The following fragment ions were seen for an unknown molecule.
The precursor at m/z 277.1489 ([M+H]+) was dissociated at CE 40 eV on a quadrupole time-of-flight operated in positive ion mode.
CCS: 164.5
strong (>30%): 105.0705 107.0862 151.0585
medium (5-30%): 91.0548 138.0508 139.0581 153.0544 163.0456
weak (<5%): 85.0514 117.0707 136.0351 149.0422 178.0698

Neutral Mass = 276.1409
Precursor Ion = C14H21N4S+
Fragments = 151.0585 C9H11S+; 139.0581 C8H11S+; 138.0508 C8H10S+; 107.0862 C8H11+; 105.0705 C8H9+; 91.0548 C7H7+; 85.0514 C2H5N4+
Formula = C14H20N4S
Rdbe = 7
Groups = thioether; benzene ring
Smiles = CCCCn1nnnc1CSc1ccc(C)c(C)c1
Name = 1-butyl-5-{[(3,4-dimethylphenyl)sulfanyl]methyl}-1H-1,2,3,4-tetrazole
